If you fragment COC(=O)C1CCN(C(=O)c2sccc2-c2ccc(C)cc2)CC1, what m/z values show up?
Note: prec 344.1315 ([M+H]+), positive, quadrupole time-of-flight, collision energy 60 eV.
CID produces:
127.0552|11.2 / 128.0631|31.8 / 129.0708|100.0 / 139.0552|2.5 / 140.0628|2.3
158.0196|24.5 <C10H6S+> / 171.0273|18.9 <C11H7S+> / 172.0346|16.5 <C11H8S+> / 173.0427|47.9 <C11H9S+> / 186.0146|9.5 <C11H6OS+>
201.0383|9.0 <C12H9OS+>
Ion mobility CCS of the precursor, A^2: 178.7
